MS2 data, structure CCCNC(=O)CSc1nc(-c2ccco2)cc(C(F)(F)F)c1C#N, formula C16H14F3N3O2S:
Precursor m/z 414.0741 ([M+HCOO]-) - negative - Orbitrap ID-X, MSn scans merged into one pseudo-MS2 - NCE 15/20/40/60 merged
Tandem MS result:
strong (30-100%): 44.9976. medium (5-30%): 321.0497	341.0555. weak (0-5%): 215.9911.
